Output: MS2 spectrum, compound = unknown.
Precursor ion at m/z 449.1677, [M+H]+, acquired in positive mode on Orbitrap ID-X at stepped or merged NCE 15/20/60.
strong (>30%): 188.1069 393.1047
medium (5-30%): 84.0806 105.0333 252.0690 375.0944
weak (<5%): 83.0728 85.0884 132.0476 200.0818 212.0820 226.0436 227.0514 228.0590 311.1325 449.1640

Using [M+H]+, the arithmetic 449.1677 - 1.0073 gives 448.1604 Da for M.
Elemental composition C21H28N4O3S2 (+0.3 ppm, RDBE 10), picked from 121 formulas within 5 ppm.
Assign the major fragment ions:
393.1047 C17H21N4O3S2+, loss of butene (C4H8)
375.0944 C17H19N4O2S2+, loss of C4H10O
252.0690 C12H14NO3S+, loss of C9H15N3S
105.0333 C7H5O+, loss of C14H24N4O2S2; benzoyl
84.0806 C5H10N+, loss of C16H19N3O3S2; tetrahydropyridinium (piperidine type)
Confirmed: CC(C)(C)n1nc2c(c1NC(=O)c1ccc(S(=O)(=O)N3CCCCC3)cc1)CSC2 (C21H28N4O3S2).
